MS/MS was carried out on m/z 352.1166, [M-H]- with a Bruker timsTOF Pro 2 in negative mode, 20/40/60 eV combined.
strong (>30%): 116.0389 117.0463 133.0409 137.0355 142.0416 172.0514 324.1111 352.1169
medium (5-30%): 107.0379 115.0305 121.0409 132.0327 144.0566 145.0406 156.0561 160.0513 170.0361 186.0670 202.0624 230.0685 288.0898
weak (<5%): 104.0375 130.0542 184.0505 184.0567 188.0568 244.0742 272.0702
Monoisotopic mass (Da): 353.1236. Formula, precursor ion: C16H14N7O3-. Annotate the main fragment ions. 133.0409 C7H5N2O-; 117.0463 C7H5N2-; 116.0389 C7H4N2-. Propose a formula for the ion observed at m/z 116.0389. C7H4N2-. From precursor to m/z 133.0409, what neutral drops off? C9H9N5O2. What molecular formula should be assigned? C16H15N7O3. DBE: 13. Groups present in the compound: amide, aniline nitrogen, nitro, benzene ring. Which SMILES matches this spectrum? c1cc(C(=O)NCCNc2ccccc2[N+](=O)[O-])cc(-n2cnnn2)c1. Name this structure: N-{2-[(2-nitrophenyl)amino]ethyl}-3-(1H-1,2,3,4-tetrazol-1-yl)benzamide.
